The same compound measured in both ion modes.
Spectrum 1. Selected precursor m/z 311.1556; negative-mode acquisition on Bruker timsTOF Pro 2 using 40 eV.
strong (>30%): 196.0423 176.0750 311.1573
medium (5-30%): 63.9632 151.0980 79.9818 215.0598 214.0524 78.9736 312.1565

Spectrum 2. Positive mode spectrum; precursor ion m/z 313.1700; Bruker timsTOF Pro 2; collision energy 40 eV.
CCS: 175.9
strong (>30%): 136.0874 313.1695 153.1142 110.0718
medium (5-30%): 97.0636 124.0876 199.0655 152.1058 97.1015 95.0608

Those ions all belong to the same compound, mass 312.1629 from 311.1556 as [M-H]-; 312.1627 from 313.1700 as [M+H]+.
- What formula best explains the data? C14H24N4O2S
- Major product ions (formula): from the [M-H]- precursor, 215.0598 C7H11N4O2S-, 176.0750 C7H14NO2S-, 151.0980 C7H11N4-, 79.9818 H2NO2S-, 63.9632 O2S-
- What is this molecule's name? 1-cyclohexyl-N-{3-methyl-5H,6H,7H,8H-[1,2,4]triazolo[4,3-a]pyridin-6-yl}methanesulfonamide
- Please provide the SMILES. Cc1nnc2n1CC(NS(=O)(=O)CC1CCCCC1)CC2
